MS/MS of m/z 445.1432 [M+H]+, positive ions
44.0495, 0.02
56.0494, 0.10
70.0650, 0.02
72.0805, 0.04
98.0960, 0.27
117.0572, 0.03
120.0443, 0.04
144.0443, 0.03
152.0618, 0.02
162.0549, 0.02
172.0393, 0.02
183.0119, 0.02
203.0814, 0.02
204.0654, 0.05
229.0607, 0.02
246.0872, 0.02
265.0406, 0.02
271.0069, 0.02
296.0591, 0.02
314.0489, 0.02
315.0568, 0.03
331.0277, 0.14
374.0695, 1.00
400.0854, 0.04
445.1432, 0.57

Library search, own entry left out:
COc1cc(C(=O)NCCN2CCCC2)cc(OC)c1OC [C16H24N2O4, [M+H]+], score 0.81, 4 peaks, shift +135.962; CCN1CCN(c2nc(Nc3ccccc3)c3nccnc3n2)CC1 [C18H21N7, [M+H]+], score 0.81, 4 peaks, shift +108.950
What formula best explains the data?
C22H22ClFN4O3
Deduced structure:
CCN1CCN(c2nc3cc(C(=O)OC)ccc3c(=O)n2-c2ccc(F)c(Cl)c2)CC1
Instrument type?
Orbitrap ID-X, MSn scans merged into one pseudo-MS2
Collision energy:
NCE 20/30/40/60 merged
